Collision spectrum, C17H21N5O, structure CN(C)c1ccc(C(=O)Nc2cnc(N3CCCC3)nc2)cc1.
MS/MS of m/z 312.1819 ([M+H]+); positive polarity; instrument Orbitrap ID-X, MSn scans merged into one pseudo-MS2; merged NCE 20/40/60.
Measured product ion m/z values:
312.1818; 904 = C17H22N5O+
280.1557; 39 = C16H18N5+
191.0926; 92 = C9H11N4O+
150.0773; 42
149.0457; 82 = C6H5N4O+
148.0755; 1000 = C9H10NO+
138.1024; 60
120.0806; 78 = C8H10N+
105.0572; 115 = C7H7N+
105.0446; 42 = C6H5N2+
104.0493; 114 = C7H6N+
95.0490; 155
91.0541; 92 = C7H7+
79.0541; 118 = C6H7+
77.0384; 117 = C6H5+
42.0338; 125 = C2H4N+
